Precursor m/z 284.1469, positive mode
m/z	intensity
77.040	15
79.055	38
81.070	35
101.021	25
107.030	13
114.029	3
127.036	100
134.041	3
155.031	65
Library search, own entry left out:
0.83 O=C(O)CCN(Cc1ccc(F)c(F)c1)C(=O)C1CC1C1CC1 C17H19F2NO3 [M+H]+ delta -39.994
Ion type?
[M+H]+
Q: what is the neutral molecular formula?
C15H19F2NO2
Assigned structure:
COC1CCC(NC(=O)c2cc(F)c(C)cc2F)CC1
Common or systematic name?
2,5-difluoro-N-(4-methoxycyclohexyl)-4-methylbenzamide
Which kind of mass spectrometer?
Bruker timsTOF Pro 2
Which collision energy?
60 eV
CCS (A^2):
165.9
